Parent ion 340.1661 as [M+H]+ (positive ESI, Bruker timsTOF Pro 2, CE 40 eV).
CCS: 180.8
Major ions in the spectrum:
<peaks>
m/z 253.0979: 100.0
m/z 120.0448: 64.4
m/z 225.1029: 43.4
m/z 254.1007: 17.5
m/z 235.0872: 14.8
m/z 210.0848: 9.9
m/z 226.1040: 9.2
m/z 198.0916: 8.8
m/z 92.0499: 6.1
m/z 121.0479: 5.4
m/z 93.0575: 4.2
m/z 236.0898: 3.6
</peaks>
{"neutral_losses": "C4H9NO (morpholine) to 253.0979", "formula": "C19H21N3O3", "smiles": "Cc1ccc(C(=O)N2CCOCC2)cc1NC(=O)c1cnccc1C", "name": "4-methyl-N-[2-methyl-5-(morpholine-4-carbonyl)phenyl]pyridine-3-carboxamide"}
